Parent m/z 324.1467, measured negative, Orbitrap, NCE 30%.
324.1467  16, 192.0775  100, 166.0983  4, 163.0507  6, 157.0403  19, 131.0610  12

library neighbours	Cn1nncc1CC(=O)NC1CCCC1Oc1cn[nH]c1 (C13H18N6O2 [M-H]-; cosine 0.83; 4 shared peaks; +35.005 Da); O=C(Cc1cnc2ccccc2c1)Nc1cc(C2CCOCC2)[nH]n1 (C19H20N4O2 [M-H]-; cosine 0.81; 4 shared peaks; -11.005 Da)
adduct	[M-H]-
formula	C17H19N5O2
fragments	192.0775 C9H10N3O2-; 157.0403 C9H5N2O-; 131.0610 C8H7N2-
groups	amide; benzene ring; pyrazole
smiles	O=C(Cc1ccc2cn[nH]c2c1)Nc1cc(C2CCOCC2)[nH]n1
